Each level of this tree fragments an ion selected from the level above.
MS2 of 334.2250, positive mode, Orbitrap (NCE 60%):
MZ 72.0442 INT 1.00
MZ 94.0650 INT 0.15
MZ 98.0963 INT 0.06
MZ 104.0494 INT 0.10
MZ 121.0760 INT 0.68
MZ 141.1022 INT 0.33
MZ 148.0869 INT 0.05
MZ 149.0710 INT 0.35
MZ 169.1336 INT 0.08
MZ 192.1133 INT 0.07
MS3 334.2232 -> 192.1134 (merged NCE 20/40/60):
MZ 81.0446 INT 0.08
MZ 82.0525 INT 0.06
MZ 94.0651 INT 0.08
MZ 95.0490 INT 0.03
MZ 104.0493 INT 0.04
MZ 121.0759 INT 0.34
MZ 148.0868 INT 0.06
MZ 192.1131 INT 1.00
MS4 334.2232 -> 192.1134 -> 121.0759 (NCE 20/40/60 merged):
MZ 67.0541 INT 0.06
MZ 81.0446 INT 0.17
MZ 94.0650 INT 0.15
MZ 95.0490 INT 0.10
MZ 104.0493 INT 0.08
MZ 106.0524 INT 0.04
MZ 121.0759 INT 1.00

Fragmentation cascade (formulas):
C17H28N5O2+ -(C7H14N2O)-> C10H14N3O+ -(C3H5NO)-> C7H9N2+
Which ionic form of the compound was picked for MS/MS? [M+H]+
Formula: C17H27N5O2
What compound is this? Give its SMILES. N(C)(C)C(=O)N1CCN(C(=O)C2CCn3cncc3C2)C(C)(C)C1
What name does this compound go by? 4-{5H,6H,7H,8H-imidazo[1,5-a]pyridine-7-carbonyl}-N,N,3,3-tetramethylpiperazine-1-carboxamide
